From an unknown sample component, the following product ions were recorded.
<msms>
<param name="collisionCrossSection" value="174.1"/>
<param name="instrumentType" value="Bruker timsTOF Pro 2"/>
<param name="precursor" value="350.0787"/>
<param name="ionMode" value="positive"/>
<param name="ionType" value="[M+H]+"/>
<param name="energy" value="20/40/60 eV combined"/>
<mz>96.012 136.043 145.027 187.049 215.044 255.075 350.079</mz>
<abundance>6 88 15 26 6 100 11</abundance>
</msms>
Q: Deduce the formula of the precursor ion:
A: C13H15F3N3O3S+
Q: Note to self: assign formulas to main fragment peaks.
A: 255.075 C12H10F3N2O+, 187.049 C8H6F3N2+, 136.043 C4H10NO2S+
Q: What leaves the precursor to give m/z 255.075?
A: CH5NO2S
Q: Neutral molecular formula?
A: C13H14F3N3O3S
Q: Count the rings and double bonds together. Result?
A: 7
Q: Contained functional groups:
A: sulfonamide; benzene ring; trifluoromethyl
Q: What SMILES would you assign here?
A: CC(C)(NS(C)(=O)=O)c1nc(-c2cccc(C(F)(F)F)c2)no1
